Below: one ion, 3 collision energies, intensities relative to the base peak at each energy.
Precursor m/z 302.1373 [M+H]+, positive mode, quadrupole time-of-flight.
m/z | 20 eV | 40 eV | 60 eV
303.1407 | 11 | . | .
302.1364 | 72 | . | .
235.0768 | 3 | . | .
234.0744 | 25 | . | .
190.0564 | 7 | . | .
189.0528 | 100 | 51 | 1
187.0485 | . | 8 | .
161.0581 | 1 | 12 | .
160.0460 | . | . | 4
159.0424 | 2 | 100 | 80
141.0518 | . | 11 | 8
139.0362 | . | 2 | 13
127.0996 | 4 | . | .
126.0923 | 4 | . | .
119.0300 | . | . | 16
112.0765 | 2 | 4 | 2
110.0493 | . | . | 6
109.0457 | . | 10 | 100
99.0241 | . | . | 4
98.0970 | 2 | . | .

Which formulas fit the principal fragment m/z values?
234.0744 C10H11F3NO2+, 189.0528 C9H8F3O+, 161.0581 C8H8F3+, 159.0424 C8H6F3+
Molecular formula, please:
C15H18F3NO2
Structure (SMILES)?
N(CC1CCC1)C(=O)COc1ccc(C(F)(F)F)cc1C
